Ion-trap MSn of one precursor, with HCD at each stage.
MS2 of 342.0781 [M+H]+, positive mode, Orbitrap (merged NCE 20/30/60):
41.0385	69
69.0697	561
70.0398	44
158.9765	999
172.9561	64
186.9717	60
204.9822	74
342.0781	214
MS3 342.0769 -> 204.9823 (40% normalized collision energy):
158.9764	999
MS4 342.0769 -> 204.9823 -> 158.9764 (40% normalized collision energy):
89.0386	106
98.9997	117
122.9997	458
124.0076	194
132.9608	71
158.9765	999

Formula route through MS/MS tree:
C15H18Cl2N3O2+ -(C7H11N3)-> C8H7Cl2O2+ -(CH2O2)-> C7H5Cl2+
What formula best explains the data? C15H17Cl2N3O2
2D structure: CCCC1COC(Cn2cncn2)(c2ccc(Cl)cc2Cl)O1
Identify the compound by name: Propiconazole
